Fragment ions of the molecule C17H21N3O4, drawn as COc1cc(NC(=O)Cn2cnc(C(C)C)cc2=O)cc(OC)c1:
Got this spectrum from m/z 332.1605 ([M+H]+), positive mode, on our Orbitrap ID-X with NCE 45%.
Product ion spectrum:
above 30% of base peak: m/z 139.086, 166.086
5-30%: m/z 55.018, 112.076, 134.060, 136.076, 151.086, 154.086, 169.097, 179.081, 194.081
below 5%: m/z 67.054, 84.081, 95.049, 123.092, 162.055, 192.065, 332.160
